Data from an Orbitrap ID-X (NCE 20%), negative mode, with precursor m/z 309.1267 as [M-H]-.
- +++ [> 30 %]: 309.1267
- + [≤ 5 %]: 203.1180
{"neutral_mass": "310.1351", "formula": "C15H22N2O3S", "smiles": "CCC(=O)N1CCCc2cc(NS(=O)(=O)C(C)C)ccc21"}
